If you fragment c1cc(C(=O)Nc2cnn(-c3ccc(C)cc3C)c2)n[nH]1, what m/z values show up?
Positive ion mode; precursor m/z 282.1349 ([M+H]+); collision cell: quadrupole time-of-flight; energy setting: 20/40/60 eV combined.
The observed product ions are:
95.0246 <100>
105.0704 <4>
117.0579 <7>
124.0513 <3>
132.0815 <10>
134.0971 <3>
144.0813 <13>
146.0845 <8>
151.0619 <15>
156.0686 <3>
161.1076 <5>
171.0915 <7>
172.0879 <4>
173.0947 <6>
188.1188 <39>
214.0979 <3>
264.1240 <7>
282.1351 <65>
Collision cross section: 169.8
